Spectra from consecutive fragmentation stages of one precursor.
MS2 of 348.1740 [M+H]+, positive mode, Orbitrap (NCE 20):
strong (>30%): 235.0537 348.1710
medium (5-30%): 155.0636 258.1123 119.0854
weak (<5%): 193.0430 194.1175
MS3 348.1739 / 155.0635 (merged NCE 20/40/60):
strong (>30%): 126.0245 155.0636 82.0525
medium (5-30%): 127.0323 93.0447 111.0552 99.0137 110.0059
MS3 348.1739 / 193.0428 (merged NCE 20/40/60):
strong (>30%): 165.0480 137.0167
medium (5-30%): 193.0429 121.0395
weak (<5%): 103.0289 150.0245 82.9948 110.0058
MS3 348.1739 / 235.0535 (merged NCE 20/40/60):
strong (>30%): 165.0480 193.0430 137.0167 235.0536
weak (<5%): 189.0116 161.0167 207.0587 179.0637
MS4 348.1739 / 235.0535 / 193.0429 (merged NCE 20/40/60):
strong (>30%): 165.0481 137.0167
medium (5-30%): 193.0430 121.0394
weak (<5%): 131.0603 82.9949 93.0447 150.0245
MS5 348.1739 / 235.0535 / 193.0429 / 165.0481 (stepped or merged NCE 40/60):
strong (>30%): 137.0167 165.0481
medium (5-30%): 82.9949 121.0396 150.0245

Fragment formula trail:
C18H26N3O2S+, minus C11H15NO2 gives C7H11N2S+
C18H26N3O2S+, minus C9H17NO gives C9H9N2OS+
C18H26N3O2S+, minus C7H15N gives C11H11N2O2S+, minus C2H2O gives C9H9N2OS+, minus CO gives C8H9N2S+
FORMULA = C18H25N3O2S
SMILES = CCN1C(=O)C(CC(=O)NC2CCCCCC2)Sc2ncccc21
NAME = N-CYCLOHEPTYL-2-{1-ETHYL-2-OXO-1H,2H,3H-PYRIDO[2,3-B][1,4]THIAZIN-3-YL}ACETAMIDE
